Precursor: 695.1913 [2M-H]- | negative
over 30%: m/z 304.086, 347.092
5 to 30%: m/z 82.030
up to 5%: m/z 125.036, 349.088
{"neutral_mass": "348.0989", "formula": "C16H17ClN4O3", "smiles": "O=C(Cn1ccc(=O)[nH]c1=O)NC1CCN(c2cccc(Cl)c2)C1", "instrument": "Bruker timsTOF Pro 2", "collision_energy": "40 eV", "ccs": "252.2"}
